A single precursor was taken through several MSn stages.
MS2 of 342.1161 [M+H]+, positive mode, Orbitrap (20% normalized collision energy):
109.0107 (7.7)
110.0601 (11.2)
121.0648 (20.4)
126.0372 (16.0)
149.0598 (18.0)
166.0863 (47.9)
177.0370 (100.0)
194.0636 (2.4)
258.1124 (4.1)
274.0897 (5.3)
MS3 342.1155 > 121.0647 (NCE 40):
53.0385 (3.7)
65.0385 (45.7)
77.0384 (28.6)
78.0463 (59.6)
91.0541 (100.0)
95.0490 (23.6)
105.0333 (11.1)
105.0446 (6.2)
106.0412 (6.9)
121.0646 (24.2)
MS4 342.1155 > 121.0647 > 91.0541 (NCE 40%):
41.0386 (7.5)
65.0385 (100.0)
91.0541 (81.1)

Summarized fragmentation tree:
C19H20NO3S+ -(C11H11NO2S)-> C8H9O+ -(CH2O)-> C7H7+
1. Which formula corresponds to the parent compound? C19H19NO3S
2. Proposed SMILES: COc1cccc(CC(=O)NCC(c2ccco2)c2cccs2)c1
